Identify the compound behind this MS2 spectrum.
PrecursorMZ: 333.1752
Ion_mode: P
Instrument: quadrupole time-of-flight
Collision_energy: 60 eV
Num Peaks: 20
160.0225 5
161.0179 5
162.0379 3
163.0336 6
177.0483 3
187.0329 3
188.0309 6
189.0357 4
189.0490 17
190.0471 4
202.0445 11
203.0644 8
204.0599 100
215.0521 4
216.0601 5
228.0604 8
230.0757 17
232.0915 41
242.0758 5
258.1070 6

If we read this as [M+H]+, the neutral should be 333.1752 - 1.0073 = 332.1679 Da.
36 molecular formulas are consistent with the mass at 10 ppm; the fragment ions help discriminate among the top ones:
C11H23F3N4O4 +2.4 ppm, 87%
C17H24N4OS +2.5 ppm, 99%
C15H26FN2O3P +4.3 ppm, 90%
C14H22F2N4O3 +5.8 ppm, 90%
C17H24N4OS explains the most fragment signal, so it is taken as the formula (+2.5 ppm, 8 rings plus double bonds).
Reading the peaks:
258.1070 C14H16N3S+, loss of C3H9NO
232.0915 C12H14N3S+, loss of C5H11NO
230.0757 C12H12N3S+, loss of C5H13NO
228.0604 C12H10N3S+, loss of C5H15NO
204.0599 C10H10N3S+, loss of C7H15NO
203.0644 C11H11N2S+, loss of C6H14N2O
202.0445 C10H8N3S+, loss of C7H17NO
189.0490 C10H9N2S+, loss of C7H16N2O
163.0336 C8H7N2S+, loss of C9H18N2O
Assign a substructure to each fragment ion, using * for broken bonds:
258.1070 *CCN(CC*)c1ncnc2sc3c(c12)CCCC3
204.0599 *N(*)c1ncnc2sc3c(c12)CCCC3
202.0445 *N(*)c1ncnc2sc3c(c12)CCCC3
189.0490 *c1ncnc2sc3c(c12)CCCC3
Formula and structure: C17H24N4OS; CC(O)CN1CCN(c2ncnc3sc4c(c23)CCCC4)CC1
